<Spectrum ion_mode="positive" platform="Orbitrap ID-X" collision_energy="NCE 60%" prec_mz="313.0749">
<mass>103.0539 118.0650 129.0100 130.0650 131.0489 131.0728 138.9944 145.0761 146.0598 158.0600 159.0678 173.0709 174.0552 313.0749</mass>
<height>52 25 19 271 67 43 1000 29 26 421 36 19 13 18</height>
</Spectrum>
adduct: [M+H]+
formula: C17H13ClN2O2
smiles: O=C(NCc1ccc(-c2ccco2)nc1)c1ccccc1Cl
